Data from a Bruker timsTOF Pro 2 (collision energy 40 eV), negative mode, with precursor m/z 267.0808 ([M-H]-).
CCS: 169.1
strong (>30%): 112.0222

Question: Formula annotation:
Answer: C12H16N2O3S
Question: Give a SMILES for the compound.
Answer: N1(C(=O)c2cnc(CC)s2)CCC(C)(C(=O)O)C1
